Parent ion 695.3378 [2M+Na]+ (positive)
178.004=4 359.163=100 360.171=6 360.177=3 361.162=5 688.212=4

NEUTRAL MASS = 336.1732
FORMULA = C15H24N6OS
NAME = 1-[1-(1-tert-butyl-3-methyl-1H-pyrazol-4-yl)ethyl]-3-(5-ethyl-1,3,4-thiadiazol-2-yl)urea
SMILES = CCc1nnc(NC(=O)NC(C)c2cn(C(C)(C)C)nc2C)s1
INSTRUMENT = Bruker timsTOF Pro 2
COLLISION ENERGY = 20 eV
CCS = 259.4
